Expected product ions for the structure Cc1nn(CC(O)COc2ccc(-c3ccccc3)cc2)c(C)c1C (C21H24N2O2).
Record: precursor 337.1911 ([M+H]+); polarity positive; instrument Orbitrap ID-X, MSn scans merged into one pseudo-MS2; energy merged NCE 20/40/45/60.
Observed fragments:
strong (>30%): 123.092 167.118 337.191
medium (5-30%): 42.034 55.054 109.076 111.092 149.107 165.070 189.070 191.085
weak (<5%): 56.049 110.084 151.123 166.078 190.078
